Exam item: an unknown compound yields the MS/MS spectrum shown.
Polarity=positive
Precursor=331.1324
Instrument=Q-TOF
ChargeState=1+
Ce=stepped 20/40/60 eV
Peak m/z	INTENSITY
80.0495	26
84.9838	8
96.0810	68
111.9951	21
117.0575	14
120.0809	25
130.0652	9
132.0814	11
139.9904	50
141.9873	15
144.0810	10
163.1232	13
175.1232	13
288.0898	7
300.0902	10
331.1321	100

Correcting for [M+H]+, the parent compound comes out at 331.1324 - 1.0073 = 330.1251 Da.
Accurate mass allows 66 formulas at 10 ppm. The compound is C17H19ClN4O (+1.2 ppm, 10 rings plus double bonds).
With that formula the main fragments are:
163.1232 C10H15N2+, loss of C7H5ClN2O
139.9904 C6H3ClNO+, loss of C11H17N3
120.0809 C8H10N+, loss of C9H10ClN3O
117.0575 C8H7N+, loss of C9H13ClN3O
111.9951 C5H3ClN+, loss of C12H17N3O
96.0810 C6H10N+, loss of C11H10ClN3O
80.0495 C5H6N+, loss of C12H14ClN3O
Solution: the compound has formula C17H19ClN4O and SMILES CN1CCC(CNC(=O)c2ccncc2Cl)C1c1cccnc1.
